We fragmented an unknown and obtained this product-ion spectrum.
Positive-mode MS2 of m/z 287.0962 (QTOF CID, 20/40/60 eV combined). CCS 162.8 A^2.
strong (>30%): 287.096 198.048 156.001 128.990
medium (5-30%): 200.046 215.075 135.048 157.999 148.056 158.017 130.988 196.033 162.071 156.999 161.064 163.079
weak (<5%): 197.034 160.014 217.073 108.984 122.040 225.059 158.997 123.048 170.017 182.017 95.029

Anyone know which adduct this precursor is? [M+H]+. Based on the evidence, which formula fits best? C13H16ClFN2O2. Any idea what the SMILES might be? CC(O)C(=O)NC1CCN(c2ccc(Cl)c(F)c2)C1. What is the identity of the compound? N-[1-(4-chloro-3-fluorophenyl)pyrrolidin-3-yl]-2-hydroxypropanamide.
